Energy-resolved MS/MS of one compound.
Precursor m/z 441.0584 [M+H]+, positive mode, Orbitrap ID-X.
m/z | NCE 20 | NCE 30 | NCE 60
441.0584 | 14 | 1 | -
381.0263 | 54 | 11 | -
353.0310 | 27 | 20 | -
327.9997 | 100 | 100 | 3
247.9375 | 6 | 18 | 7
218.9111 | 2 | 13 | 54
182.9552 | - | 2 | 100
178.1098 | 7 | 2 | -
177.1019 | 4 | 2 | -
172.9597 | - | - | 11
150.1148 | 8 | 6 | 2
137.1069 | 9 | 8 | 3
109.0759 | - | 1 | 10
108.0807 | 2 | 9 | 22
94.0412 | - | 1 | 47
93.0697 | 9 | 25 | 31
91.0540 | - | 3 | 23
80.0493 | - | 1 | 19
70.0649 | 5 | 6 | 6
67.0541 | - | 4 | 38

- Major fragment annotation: 327.9997 C13H15BrNO2S+, 247.9375 C7H7BrNO2S+, 218.9111 C6H4BrO2S+, 108.0807 C7H10N+, 93.0697 C7H9+, 91.0540 C7H7+, 80.0493 C5H6N+, 67.0541 C5H7+
- Anyone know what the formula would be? C17H21BrN4O3S
- Structural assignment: COCc1cn(C2CC3CCC(C2)N3S(=O)(=O)c2ccccc2Br)nn1
